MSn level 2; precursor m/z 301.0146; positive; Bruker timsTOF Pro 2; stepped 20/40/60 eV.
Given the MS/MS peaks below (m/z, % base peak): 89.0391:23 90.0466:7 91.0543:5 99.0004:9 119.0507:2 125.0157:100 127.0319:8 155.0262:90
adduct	[M+H]+
formula	C12H10Cl2N2O3
rdbe	8
groups	methoxy, benzene ring, pyrimidine, aryl chloride
smiles	COc1cccc(Cl)c1Cn1cc(Cl)c(=O)[nH]c1=O
